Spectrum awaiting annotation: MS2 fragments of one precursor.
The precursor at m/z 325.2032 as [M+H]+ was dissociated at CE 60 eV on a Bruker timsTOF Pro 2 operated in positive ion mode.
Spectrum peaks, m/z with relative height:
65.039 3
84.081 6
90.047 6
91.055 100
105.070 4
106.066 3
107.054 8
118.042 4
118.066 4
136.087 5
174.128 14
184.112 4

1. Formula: C19H24N4O
2. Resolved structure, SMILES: Cc1cnc(NCc2ccc(C(=O)N3CCCCC3)cc2)nc1C
